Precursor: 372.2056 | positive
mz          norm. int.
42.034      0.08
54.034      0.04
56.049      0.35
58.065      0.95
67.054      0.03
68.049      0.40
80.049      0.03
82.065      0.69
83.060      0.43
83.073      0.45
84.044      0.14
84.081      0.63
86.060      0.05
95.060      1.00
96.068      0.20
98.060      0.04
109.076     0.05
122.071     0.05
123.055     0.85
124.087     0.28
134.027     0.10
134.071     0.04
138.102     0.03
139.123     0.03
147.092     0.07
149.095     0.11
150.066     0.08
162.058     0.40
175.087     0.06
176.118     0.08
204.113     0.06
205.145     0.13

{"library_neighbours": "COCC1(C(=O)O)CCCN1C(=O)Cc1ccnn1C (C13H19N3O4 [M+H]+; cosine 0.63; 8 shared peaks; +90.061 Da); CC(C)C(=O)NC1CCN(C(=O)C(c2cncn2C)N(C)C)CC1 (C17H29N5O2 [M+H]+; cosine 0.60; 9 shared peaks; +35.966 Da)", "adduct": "[M+H]+", "formula": "C16H29N5O3S", "precursor_ion": "C16H30N5O3S+", "fragments": "123.055 C6H7N2O+; 95.060 C5H7N2+; 84.081 C5H10N+; 83.073 C5H9N+; 83.060 C4H7N2+; 82.065 C5H8N+; 68.049 C4H6N+; 58.065 C3H8N+", "diagnostic_ions": "84.081 = tetrahydropyridinium (piperidine type)", "smiles": "CCN(C1CCN(C(=O)C(c2cncn2C)N(C)C)CC1)S(C)(=O)=O", "instrument": "Orbitrap ID-X", "collision_energy": "NCE 60%"}
